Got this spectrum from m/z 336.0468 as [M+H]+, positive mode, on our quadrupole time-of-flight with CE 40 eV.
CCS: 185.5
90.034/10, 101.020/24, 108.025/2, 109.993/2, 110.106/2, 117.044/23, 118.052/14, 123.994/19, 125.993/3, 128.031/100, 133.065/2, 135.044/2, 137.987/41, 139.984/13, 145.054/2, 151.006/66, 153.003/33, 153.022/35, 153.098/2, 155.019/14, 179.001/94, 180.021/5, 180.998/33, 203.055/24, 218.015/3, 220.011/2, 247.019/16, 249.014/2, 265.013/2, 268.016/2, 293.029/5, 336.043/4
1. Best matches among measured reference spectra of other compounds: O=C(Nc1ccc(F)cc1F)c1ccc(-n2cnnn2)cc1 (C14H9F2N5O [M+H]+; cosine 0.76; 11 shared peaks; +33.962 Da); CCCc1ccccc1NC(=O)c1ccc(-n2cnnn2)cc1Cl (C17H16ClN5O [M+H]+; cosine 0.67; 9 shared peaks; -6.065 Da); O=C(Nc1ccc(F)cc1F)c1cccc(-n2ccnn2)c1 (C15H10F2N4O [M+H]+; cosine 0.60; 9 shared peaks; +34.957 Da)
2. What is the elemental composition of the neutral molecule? C14H8ClF2N5O
3. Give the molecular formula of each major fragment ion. 203.055 C12H7F2N+; 128.031 C6H4F2N+; 123.994 C6H3ClN+; 90.034 C6H4N+
4. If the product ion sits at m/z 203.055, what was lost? C2H2ClN4O
5. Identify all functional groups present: amide; benzene ring; aryl fluoride; aryl chloride
6. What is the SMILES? O=C(Nc1ccc(F)cc1F)c1ccc(-n2cnnn2)cc1Cl
7. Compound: 2-chloro-N-(2,4-difluorophenyl)-4-(1H-1,2,3,4-tetrazol-1-yl)benzamide
